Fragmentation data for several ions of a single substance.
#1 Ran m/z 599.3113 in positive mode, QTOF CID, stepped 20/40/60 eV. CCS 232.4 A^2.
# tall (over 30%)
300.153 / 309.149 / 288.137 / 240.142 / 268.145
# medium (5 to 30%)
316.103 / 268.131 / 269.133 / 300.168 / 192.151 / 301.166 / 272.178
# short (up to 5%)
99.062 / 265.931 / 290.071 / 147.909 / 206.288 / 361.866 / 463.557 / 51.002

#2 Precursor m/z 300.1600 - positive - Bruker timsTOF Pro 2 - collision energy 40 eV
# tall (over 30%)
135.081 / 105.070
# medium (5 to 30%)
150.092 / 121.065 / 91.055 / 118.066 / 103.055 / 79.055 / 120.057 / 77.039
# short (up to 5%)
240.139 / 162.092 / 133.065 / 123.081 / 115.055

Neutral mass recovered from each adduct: 299.1520 from 599.3113 as [2M+H]+, 299.1527 from 300.1600 as [M+H]+.
{"formula": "C18H21NO3", "fragments": "from the [M+H]+ precursor, 150.092 C9H12NO+, 135.081 C9H11O+, 121.065 C8H9O+, 105.070 C8H9+, 91.055 C7H7+", "smiles": "COc1ccccc1CCNC(=O)C(OC)c1ccccc1"}
